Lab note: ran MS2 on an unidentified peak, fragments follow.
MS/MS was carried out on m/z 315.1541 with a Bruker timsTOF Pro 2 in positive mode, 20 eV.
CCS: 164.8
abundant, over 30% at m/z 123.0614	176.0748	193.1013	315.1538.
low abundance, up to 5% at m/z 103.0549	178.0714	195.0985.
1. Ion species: [M+H]+
2. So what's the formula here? C15H23FN2O2S
3. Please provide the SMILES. S(C)(=O)(=O)N1CCC(NC(C)c2ccccc2F)C(C)C1
4. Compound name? N-[1-(2-fluorophenyl)ethyl]-1-methanesulfonyl-3-methylpiperidin-4-amine
